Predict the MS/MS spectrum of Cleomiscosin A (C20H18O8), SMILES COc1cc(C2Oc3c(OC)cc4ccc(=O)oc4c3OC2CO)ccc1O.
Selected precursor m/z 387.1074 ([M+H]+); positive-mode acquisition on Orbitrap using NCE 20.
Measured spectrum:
strong (>30%): 161.059 162.067 337.070 387.107
medium (5-30%): 131.049 149.059 163.075 207.029 209.044 263.055 357.096 369.096
weak (<5%): 133.065 145.064 147.044 150.067 151.075 180.078
